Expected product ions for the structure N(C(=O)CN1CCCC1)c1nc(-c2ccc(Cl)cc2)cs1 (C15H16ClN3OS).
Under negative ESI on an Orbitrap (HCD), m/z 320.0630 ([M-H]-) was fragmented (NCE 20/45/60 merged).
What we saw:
Mass;I(rel);annotation
71.9907;0.11;
152.0822;0.16;
207.9858;0.07;
208.9935;0.26;C9H6ClN2S-
320.0631;1.00;C15H15ClN3OS-
